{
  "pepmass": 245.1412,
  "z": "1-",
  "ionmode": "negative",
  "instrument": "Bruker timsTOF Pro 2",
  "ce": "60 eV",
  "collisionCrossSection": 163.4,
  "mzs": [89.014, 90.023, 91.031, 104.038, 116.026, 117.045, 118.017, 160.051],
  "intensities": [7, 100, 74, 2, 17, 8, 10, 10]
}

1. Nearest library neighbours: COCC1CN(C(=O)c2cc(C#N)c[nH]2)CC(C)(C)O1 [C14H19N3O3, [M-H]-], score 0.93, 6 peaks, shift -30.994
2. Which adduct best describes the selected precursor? [M-H]-
3. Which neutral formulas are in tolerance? C13H18N4O (+1.7 ppm), C10H19FN4O2 (-3.0 ppm), C11H23N2O2P (-5.0 ppm), C12H23ClN2O (-5.7 ppm), C8H18F4N4 (+7.0 ppm); 7 CHNOPSFCl formulas within 10 ppm
4. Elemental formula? C13H18N4O
5. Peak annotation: 160.051 C8H6N3O-; 118.017 C6H2N2O-; 116.026 C6H2N3-; 91.031 C5H3N2-; 90.023 C5H2N2-
6. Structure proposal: CCN(CCNC(=O)c1cc(C#N)c[nH]1)C1CC1
